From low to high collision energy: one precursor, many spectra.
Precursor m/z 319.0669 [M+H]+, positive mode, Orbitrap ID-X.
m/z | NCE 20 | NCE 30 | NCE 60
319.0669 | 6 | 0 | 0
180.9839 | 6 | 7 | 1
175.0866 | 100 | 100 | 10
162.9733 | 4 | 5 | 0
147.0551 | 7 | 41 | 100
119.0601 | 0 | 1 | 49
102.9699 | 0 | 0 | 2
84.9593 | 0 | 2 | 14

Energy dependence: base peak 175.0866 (C10H11N2O+) at low CE -> 147.0551 (C8H7N2O+) at high CE.
fragments	175.0866 C10H11N2O+; 147.0551 C8H7N2O+; 119.0601 C7H7N2+
formula	C16H15ClN2OS
smiles	O=c1[nH]c2ccccc2n1CCCSc1ccc(Cl)cc1
name	1-{3-[(4-chlorophenyl)sulfanyl]propyl}-1,3-dihydro-2H-benzimidazol-2-one
